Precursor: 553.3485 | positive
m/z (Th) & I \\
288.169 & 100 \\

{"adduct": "[2M+Na]+", "formula": "C14H23N3O2", "instrument": "Bruker timsTOF Pro 2", "collision_energy": "20/40/60 eV combined", "ccs": "228.0"}
